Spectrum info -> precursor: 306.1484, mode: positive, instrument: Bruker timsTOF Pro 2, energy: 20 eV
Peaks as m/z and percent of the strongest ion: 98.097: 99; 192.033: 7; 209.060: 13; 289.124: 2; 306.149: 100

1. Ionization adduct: [M+H]+
2. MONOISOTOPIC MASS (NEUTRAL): 305.1407
3. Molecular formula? C15H20ClN5
4. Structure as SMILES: CC1CC(NCc2ccc(Cl)cc2-n2cncn2)CCN1
